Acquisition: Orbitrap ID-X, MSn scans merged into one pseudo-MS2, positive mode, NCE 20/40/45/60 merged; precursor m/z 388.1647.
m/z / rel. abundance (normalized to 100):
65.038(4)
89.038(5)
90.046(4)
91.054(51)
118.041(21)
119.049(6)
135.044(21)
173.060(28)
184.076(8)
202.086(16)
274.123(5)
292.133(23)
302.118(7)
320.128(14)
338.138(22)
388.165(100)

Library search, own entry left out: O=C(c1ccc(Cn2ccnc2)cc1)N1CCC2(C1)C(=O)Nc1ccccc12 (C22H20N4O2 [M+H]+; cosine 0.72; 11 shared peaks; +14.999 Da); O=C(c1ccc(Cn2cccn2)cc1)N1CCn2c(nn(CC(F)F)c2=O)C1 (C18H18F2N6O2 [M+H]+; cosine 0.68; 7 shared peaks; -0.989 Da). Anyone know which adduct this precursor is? [M+H]+. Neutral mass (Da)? 387.1583. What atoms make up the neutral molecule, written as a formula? C23H21N3O3. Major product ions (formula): 292.133 C19H18NO2+, 202.086 C12H12NO2+, 173.060 C11H9O2+, 135.044 C8H7O2+, 91.054 C7H7+. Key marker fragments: 91.054 = benzyl/tropylium. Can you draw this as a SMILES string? O=C1OC2(CCCN(C(=O)c3ccc(Cn4ccnc4)cc3)C2)c2ccccc21.
